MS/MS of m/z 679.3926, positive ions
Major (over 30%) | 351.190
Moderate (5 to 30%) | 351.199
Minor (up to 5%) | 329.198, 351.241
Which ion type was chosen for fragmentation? [2M+Na]+. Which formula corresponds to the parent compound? C17H24N6O. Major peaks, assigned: 351.190 C17H24N6NaO+. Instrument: Bruker timsTOF Pro 2. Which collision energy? 40 eV. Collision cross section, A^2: 251.7.
